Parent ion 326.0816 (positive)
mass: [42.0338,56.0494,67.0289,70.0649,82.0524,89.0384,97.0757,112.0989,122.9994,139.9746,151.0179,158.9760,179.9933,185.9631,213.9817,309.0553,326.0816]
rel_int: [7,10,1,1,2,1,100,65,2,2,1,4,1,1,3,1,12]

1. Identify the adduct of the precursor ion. [M+H]+
2. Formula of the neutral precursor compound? C15H17Cl2N3O
3. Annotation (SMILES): COc1c(C(C#N)N2N=C(C)CC2(C)C)ccc(Cl)c1Cl
4. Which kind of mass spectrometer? Orbitrap ID-X, MSn scans merged into one pseudo-MS2
5. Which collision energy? merged NCE 20/30/40/60
